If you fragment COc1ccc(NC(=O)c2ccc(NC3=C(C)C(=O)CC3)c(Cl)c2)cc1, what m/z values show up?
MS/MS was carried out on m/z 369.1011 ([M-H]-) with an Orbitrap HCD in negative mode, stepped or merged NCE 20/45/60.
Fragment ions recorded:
-----
369.0992 [1.00]
219.0449 [0.39]
218.0372 [0.19]
220.0528 [0.08]
200.0348 [0.05]
318.0998 [0.04]
107.0372 [0.04]
247.0395 [0.04]
186.0557 [0.03]
235.0397 [0.03]
354.0767 [0.02]
-----
